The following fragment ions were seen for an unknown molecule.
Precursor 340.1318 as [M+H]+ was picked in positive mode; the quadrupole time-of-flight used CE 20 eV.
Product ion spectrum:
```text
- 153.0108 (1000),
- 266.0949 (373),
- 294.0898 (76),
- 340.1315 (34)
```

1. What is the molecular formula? C17H22ClNO4
2. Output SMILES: c1c(C)ccc(C(=O)NC(C(=O)OCC)C2CCOCC2)c1Cl
